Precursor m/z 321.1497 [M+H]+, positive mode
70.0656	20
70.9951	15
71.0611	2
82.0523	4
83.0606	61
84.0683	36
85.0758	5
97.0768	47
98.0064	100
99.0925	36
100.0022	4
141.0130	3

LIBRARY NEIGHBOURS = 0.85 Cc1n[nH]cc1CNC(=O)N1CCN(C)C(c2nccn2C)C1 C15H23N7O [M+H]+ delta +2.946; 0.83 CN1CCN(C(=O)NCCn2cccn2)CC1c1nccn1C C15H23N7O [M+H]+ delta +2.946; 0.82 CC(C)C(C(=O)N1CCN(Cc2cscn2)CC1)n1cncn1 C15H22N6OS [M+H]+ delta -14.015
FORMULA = C14H20N6OS
PRECURSOR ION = C14H21N6OS+
FRAGMENTS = 99.0925 C5H11N2+, 98.0064 C4H4NS+, 97.0768 C5H9N2+, 85.0758 C4H9N2+, 84.0683 C4H8N2+, 83.0606 C4H7N2+, 82.0523 C4H6N2+, 70.0656 C4H8N+
RDBE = 8
SMILES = CN1CCN(C(=O)NCc2cscn2)CC1c1nccn1C
INSTRUMENT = Bruker timsTOF Pro 2
COLLISION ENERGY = 60 eV
CCS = 171.0
